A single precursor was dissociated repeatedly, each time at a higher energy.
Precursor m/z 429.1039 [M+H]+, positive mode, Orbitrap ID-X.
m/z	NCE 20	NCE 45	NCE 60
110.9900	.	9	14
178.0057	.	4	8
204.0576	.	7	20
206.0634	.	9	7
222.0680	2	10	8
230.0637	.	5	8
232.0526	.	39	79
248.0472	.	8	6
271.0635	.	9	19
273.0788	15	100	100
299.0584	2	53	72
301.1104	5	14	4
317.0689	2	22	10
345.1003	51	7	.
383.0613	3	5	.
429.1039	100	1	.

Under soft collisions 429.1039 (C22H22ClN2O3S+) leads; under hard collisions 273.0788 (C15H14ClN2O+) leads.
Question: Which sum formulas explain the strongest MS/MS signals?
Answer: 345.1003 C18H18ClN2O3+, 317.0689 C16H14ClN2O3+, 301.1104 C17H18ClN2O+, 299.0584 C16H12ClN2O2+, 273.0788 C15H14ClN2O+, 271.0635 C15H12ClN2O+, 232.0526 C13H11ClNO+, 204.0576 C12H11ClN+
Question: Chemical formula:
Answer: C22H21ClN2O3S
Question: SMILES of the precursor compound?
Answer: C1(=O)CCCC2=C1C(c1cccs1)C(C(=O)OCC)=C(N)N2c1ccc(Cl)cc1
Question: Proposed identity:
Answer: ethyl 2-amino-1-(4-chlorophenyl)-5-oxo-4-(2-thienyl)-1,4,5,6,7,8-hexahydro-3-quinolinecarboxylate
